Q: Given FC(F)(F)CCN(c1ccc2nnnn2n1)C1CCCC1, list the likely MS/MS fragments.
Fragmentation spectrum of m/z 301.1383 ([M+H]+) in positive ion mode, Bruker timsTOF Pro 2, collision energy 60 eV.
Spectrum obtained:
idx;m/z;relative abundance;assignment
1;234.071;0.032;
2;233.078;0.065;
3;176.067;0.065;
4;150.053;1.000;C6H7F3N+
5;149.058;0.032;C7H8F3+
6;142.045;0.031;
7;130.047;0.157;C6H6F2N+
8;122.046;0.028;C4H4N5+
9;119.061;0.032;
10;107.062;0.045;
11;106.067;0.068;
12;95.087;0.057;C7H11+
13;94.041;0.062;
14;93.059;0.058;
15;92.051;0.036;
16;80.038;0.075;
17;79.034;0.051;C3H5F2+
18;79.030;0.369;
19;77.021;0.261;C3H3F2+
20;66.036;0.036;
Ion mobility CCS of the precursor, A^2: 166.2
